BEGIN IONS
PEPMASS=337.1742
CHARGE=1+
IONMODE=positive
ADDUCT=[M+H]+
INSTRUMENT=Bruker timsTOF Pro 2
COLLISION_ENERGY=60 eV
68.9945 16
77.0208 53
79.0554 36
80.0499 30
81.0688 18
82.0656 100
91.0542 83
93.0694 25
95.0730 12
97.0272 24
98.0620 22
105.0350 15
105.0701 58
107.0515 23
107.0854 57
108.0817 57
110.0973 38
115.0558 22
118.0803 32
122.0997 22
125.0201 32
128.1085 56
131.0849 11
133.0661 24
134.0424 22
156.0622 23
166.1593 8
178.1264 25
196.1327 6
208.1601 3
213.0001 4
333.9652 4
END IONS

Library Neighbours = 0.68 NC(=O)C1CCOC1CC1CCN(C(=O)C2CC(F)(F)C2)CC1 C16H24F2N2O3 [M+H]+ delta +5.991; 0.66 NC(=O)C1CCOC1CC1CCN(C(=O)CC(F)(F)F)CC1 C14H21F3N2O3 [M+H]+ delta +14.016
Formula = C15H23F3N2O3
Smiles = FC(F)(F)CCC(=O)N1CCC(CC2OCCC2C(N)=O)CC1
